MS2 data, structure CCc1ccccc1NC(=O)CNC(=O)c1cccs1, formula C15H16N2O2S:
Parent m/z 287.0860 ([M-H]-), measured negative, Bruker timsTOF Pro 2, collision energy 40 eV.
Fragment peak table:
big peaks [> 30 %] at m/z 82.997 [C4H3S-], 120.082 [C8H10N-].
mid-size peaks [5–30 %] at m/z 94.997 [C5H3S-], 122.007 [C6H4NS-], 175.087 [C10H11N2O-], 203.082 [C11H11N2O2-].
small peaks [≤ 5 %] at m/z 130.066 [C9H8N-], 165.996 [C7H4NO2S-].
CCS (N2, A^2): 167.9
